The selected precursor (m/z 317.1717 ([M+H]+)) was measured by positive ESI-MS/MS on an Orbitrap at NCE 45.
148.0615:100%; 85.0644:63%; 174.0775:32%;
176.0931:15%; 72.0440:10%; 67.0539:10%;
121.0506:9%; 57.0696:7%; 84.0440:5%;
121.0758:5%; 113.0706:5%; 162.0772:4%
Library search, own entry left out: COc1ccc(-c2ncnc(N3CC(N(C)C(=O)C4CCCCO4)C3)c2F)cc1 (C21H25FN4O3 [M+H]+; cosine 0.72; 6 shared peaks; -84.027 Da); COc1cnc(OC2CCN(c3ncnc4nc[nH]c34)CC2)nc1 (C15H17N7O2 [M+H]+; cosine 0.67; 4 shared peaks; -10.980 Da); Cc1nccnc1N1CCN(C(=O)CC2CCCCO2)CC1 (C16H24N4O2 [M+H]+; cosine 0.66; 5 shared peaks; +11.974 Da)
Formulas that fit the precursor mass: C15H28N2OS2 (+0.4 ppm), C11H25FN2O7 (-0.5 ppm), C12H24ClF3N4 (+0.8 ppm), C15H20N6O2 (-1.1 ppm), C10H23F3N6S (-4.0 ppm); 13 CHNOPSFCl formulas within 5 ppm
MolecularFormula: C15H20N6O2
Major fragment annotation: 176.0931 C8H10N5+; 174.0775 C8H8N5+; 148.0615 C6H6N5+; 85.0644 C5H9O+; 72.0440 C3H6NO+
Class-specific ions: 57.0696 = butyl cation
Anyone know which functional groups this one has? amide
Connectivity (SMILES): CN(C(=O)C1CCCCO1)C1CN(c2ccc3nncn3n2)C1
